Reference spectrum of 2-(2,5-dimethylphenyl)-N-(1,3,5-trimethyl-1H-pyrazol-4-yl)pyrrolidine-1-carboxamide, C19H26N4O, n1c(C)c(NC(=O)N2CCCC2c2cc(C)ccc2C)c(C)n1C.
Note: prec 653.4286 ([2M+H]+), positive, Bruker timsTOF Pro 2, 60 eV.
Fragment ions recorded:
Peak      Ion m/z   Intensity annotation
=======================================
1         70.0654   4         C4H8N+
2         152.0825  100       C7H10N3O+
3         159.1176  33        C12H15+
4         176.1441  23        C12H18N+
5         327.2183  25        C19H27N4O+
